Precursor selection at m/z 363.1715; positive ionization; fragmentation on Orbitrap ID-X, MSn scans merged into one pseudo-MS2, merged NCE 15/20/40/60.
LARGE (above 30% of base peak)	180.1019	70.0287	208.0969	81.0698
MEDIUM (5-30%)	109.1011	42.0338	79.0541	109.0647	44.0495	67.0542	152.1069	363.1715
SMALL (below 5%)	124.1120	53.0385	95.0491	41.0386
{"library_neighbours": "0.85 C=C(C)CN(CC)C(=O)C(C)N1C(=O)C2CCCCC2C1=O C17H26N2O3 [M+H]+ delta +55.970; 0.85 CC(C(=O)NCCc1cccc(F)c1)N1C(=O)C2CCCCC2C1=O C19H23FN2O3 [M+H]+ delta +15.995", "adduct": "[M+H]+", "formula": "C19H23FN2O4", "smiles": "CCOc1cc(F)ccc1NC(=O)C(C)N1C(=O)C2CCCCC2C1=O", "name": "2-(1,3-dioxo-octahydro-1H-isoindol-2-yl)-N-(2-ethoxy-4-fluorophenyl)propanamide"}
